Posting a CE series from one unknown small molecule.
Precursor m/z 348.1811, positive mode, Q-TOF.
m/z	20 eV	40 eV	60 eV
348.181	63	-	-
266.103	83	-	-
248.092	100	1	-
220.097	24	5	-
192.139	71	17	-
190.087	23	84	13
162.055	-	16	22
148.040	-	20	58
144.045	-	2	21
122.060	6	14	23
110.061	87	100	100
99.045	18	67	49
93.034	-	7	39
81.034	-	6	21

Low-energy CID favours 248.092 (C13H14NO4+), whereas high-energy CID favours 110.061 (C6H8NO+).
Q: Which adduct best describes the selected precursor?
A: [M+H]+
Q: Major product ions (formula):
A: 266.103 C13H16NO5+; 248.092 C13H14NO4+; 220.097 C12H14NO3+; 192.139 C12H18NO+; 190.087 C11H12NO2+; 162.055 C9H8NO2+; 148.040 C8H6NO2+; 144.045 C9H6NO+
Q: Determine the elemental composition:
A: C19H25NO5
Q: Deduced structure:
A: O=C(O)C1(C(=O)Nc2cccc(OC3CCCCC3)c2)CCOCC1
